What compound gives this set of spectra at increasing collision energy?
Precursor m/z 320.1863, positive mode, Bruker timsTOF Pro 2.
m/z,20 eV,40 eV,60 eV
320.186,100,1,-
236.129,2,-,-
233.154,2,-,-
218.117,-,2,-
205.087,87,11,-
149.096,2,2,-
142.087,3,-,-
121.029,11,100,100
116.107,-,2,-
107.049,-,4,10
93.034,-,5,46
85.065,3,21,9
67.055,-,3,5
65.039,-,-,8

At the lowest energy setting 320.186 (C18H26NO4+) is the base peak; at the highest, 121.029 (C7H5O2+) is.
adduct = [M+H]+
fragments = 205.087 C12H13O3+, 121.029 C7H5O2+, 93.034 C6H5O+, 85.065 C5H9O+
formula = C18H25NO4
smiles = CC1(C)CN(C(=O)c2ccc(OCC3CCCO3)cc2)CCO1
